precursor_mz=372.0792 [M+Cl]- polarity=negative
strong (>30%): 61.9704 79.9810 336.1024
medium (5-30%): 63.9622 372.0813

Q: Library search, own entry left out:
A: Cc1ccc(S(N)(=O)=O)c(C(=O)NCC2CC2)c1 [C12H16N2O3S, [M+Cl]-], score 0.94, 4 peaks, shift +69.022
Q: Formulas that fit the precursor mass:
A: C15H19N3O4S (+0.5 ppm), C10H22F2NO7P (-1.2 ppm), C11H23F3NO3PS (+2.9 ppm); 38 CHNOPSFCl formulas within 5 ppm
Q: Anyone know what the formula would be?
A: C15H19N3O4S
Q: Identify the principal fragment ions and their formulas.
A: 336.1024 C15H18N3O4S-, 79.9810 H2NO2S-, 61.9704 NOS-
Q: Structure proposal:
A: NS(=O)(=O)C1CCN(C(=O)c2ccc(C(=O)NC3CC3)cc2)C1
Q: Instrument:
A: Orbitrap ID-X
Q: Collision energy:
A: NCE 15/20/60 merged
